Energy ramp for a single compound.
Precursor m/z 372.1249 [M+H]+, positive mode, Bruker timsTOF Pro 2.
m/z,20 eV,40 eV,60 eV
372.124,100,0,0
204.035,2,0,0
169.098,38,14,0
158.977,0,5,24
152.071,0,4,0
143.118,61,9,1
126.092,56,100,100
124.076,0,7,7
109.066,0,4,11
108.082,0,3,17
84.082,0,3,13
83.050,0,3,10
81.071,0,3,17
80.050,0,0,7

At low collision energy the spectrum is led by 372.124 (C17H24Cl2N3O2+); at high energy, 126.092 (C7H12NO+) takes over.
fragments: 169.098 C8H13N2O2+, 158.977 C7H5Cl2+, 143.118 C7H15N2O+, 126.092 C7H12NO+, 109.066 C7H9O+, 108.082 C7H10N+, 84.082 C5H10N+, 83.050 C5H7O+
formula: C17H23Cl2N3O2
name: 3-(carbamoylmethyl)-N-[2-(2,6-dichlorophenyl)propyl]piperidine-1-carboxamide
smiles: CC(CNC(=O)N1CCCC(CC(N)=O)C1)c1c(Cl)cccc1Cl
